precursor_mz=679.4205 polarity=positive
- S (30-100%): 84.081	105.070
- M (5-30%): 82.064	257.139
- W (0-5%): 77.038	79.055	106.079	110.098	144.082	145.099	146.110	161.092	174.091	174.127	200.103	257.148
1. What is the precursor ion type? [2M+H]+
2. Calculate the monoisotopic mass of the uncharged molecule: 339.2059
3. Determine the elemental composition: C19H25N5O
4. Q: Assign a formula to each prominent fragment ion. 257.139 C14H17N4O+, 145.099 C11H13+, 105.070 C8H9+, 84.081 C5H10N+, 82.064 C5H8N+
5. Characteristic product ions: 84.081 = tetrahydropyridinium (piperidine type); 77.038 = phenyl
6. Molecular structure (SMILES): Cc1cccc(CN(C(=O)c2cn(C3CCNCC3)nn2)C2CC2)c1
7. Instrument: Bruker timsTOF Pro 2
8. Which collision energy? 60 eV
9. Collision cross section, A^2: 270.9
